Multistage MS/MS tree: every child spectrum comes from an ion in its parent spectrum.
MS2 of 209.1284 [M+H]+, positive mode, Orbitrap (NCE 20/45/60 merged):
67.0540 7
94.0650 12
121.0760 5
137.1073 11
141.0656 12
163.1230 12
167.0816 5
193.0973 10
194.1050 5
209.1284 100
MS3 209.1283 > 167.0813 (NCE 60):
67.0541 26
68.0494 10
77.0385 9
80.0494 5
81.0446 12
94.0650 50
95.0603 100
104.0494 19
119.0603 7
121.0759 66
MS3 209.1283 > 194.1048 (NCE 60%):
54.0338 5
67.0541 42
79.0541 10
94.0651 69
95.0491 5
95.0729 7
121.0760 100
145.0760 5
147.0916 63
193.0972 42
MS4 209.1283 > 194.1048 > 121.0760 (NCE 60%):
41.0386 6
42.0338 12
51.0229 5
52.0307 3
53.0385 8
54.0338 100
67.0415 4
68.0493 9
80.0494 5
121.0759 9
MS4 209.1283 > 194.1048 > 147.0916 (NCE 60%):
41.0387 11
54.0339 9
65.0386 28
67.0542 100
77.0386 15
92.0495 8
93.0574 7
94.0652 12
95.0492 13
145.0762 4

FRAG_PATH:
C11H17N2O2+ -(C3H6)-> C8H11N2O2+
C11H17N2O2+ -(CH3)-> C10H14N2O2+ -(C3H5O2)-> C7H9N2+
C11H17N2O2+ -(CH3)-> C10H14N2O2+ -(CH3O2)-> C9H11N2+
What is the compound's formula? C11H16N2O2
Which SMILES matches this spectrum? CC(C)c1nc2c([nH]1)CC(C(=O)O)CC2
